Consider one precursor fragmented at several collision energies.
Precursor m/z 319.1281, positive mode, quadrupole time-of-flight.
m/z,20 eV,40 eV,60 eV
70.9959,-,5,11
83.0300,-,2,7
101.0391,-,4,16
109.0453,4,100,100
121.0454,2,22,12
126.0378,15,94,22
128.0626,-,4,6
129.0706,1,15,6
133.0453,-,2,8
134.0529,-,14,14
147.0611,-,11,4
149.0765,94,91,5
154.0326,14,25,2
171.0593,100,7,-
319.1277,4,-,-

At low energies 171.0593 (C7H11N2OS+) dominates the spectrum; 109.0453 (C7H6F+) does so at high energies.
1. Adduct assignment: [M+H]+
2. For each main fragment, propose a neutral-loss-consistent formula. 171.0593 C7H11N2OS+, 154.0326 C7H8NOS+, 149.0765 C10H10F+, 147.0611 C10H8F+, 134.0529 C9H7F+, 121.0454 C8H6F+, 109.0453 C7H6F+, 101.0391 C8H5+
3. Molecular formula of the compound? C17H19FN2OS
4. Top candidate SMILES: C1CCC1(NC(=O)Cc1csc(CC)n1)c1ccccc1F
